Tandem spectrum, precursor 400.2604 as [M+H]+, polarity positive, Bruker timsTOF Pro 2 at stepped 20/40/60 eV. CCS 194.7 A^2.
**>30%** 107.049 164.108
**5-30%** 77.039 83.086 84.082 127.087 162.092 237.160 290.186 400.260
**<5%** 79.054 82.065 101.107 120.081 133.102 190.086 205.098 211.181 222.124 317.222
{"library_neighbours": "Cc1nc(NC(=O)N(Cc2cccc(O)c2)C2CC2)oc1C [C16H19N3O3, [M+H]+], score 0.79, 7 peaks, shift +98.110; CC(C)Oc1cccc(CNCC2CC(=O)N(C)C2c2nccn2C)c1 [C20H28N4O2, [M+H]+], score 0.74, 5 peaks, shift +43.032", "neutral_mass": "399.2522", "formula": "C23H33N3O3", "diagnostic_ions": "84.082 = tetrahydropyridinium (piperidine type); 77.039 = phenyl", "smiles": "O=C(C1CCCCC1)N1CCC(NC(=O)N(Cc2cccc(O)c2)C2CC2)CC1"}
